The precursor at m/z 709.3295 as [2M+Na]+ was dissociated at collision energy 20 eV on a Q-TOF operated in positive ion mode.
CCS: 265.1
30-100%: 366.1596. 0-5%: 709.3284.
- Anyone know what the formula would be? C19H22FN3O2
